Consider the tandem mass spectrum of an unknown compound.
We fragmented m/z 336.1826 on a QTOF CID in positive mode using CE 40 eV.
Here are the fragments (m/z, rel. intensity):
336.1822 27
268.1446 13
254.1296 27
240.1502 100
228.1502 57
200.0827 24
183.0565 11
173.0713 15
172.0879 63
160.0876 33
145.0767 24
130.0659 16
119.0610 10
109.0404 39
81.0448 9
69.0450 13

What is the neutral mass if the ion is [M+H]+? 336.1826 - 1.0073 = 335.1753 Da.
Candidate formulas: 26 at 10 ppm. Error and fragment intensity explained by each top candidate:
C16H22FN5O2 -1.3 ppm, 89%
C19H21N5O +2.1 ppm, 100%
C17H26N3O2P -2.8 ppm, 89%
C16H25N5OS -7.9 ppm, 89%
Fragment-based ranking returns C19H21N5O; error = +2.1 ppm, RDBE = 12.
Top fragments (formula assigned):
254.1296 C15H16N3O+, loss of C4H6N2
240.1502 C15H18N3+, loss of C4H4N2O
228.1502 C14H18N3+, loss of C5H4N2O
200.0827 C11H10N3O+, loss of C8H12N2
173.0713 C10H9N2O+, loss of C9H13N3
172.0879 C10H10N3+, loss of C9H12N2O
160.0876 C9H10N3+, loss of C10H12N2O
145.0767 C9H9N2+, loss of C10H13N3O
109.0404 C5H5N2O+, loss of C14H17N3
Which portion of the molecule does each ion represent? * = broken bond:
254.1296 *C(=O)Nc1cc(C2CCCC2)nn1-c1ccccc1
228.1502 *Nc1cc(C2CCCC2)nn1-c1ccccc1
200.0827 *CC(=O)Nc1cc(*)nn1-c1ccccc1
160.0876 *Nc1cc(*)nn1-c1ccccc1
Correct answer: O=C(Cn1ccnc1)Nc1cc(C2CCCC2)nn1-c1ccccc1 with formula C19H21N5O
